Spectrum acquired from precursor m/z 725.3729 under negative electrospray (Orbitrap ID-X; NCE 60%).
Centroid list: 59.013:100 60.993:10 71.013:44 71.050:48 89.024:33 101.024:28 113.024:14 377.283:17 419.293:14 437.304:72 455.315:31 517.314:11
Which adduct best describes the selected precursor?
[M+HCOO]-
Best-fit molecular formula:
C36H56O12
In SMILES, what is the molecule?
CC1CCC2(C(=O)OC3OC(CO)C(O)C(O)C3O)CCC3(C)C(=CCC4C5(C)CC(O)C(O)C(C)(C(=O)O)C5CCC43C)C2C1(C)O
Name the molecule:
Suavissimoside R1
